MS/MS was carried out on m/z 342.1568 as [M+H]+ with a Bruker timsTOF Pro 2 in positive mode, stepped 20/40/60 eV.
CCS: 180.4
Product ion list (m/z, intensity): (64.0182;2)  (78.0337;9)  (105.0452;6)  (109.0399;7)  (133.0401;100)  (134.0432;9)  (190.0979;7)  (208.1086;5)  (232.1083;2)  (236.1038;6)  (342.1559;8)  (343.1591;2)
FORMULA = C17H19N5O3
SMILES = CC1CN(C(=O)c2ccc(C#N)n2C)CC(c2nc(C3CC3)no2)O1
